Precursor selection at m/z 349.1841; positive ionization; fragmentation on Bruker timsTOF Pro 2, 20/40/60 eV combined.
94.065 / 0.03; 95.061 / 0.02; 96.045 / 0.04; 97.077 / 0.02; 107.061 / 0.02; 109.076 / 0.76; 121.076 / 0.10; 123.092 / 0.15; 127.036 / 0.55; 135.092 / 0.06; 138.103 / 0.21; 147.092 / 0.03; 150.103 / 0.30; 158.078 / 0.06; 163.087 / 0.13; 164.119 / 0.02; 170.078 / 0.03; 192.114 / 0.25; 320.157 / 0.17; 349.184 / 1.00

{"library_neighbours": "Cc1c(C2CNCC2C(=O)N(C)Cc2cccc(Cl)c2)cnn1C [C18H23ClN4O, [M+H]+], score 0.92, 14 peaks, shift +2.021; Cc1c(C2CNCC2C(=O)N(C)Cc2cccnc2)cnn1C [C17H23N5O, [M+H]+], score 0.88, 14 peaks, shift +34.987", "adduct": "[M+H]+", "neutral_mass": "348.1762", "formula": "C18H22F2N4O", "fragments": "320.157 C17H20F2N3O+, 192.114 C10H14N3O+, 163.087 C9H11N2O+, 138.103 C7H12N3+, 127.036 C7H5F2+, 123.092 C7H11N2+, 121.076 C7H9N2+, 109.076 C6H9N2+", "groups": "amide; secondary amine; benzene ring; pyrrolidine; pyrazole; aryl fluoride", "smiles": "Cc1c(C2CNCC2C(=O)N(C)Cc2ccc(F)cc2F)cnn1C"}
